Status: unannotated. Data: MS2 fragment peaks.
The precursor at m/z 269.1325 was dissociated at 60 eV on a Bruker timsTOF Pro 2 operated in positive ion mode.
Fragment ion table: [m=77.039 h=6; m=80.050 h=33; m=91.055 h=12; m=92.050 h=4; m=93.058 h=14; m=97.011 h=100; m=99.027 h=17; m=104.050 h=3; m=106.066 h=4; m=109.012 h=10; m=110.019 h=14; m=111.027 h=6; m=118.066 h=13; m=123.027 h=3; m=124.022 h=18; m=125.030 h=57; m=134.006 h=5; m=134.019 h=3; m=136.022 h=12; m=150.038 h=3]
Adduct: [M+H]+. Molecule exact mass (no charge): 268.1245. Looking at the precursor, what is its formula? C13H21N2O2S+. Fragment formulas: 136.022 C7H6NS+, 125.030 C6H7NS+, 124.022 C6H6NS+, 110.019 C6H6S+, 109.012 C6H5S+, 99.027 C5H7S+, 97.011 C5H5S+, 80.050 C5H6N+. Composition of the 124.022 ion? C6H6NS+. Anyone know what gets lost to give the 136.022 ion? C6H15NO2. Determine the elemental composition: C13H20N2O2S. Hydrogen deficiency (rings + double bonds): 5. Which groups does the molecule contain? urea; morpholine; thiophene. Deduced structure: CC(C)(C)NC(=O)N1CCOC(c2cccs2)C1. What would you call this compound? N-tert-butyl-2-(thiophen-2-yl)morpholine-4-carboxamide.
